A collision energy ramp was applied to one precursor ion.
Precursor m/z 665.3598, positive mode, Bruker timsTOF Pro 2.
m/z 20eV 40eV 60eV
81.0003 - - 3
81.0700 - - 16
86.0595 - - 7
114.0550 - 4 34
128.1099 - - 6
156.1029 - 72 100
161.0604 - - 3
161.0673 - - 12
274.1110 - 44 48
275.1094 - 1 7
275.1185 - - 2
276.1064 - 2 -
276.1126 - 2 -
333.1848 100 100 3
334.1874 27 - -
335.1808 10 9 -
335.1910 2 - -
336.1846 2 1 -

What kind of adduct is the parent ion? [2M+H]+. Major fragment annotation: 274.1110 C12H20NO4S+; 156.1029 C8H14NO2+; 114.0550 C5H8NO2+; 81.0700 C6H9+. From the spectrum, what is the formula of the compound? C15H28N2O4S. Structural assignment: C1CCC(NC(=O)CCCC(=O)NC(C)C)CC1S(C)(=O)=O. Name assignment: N'-(3-methanesulfonylcyclohexyl)-N-(propan-2-yl)pentanediamide.
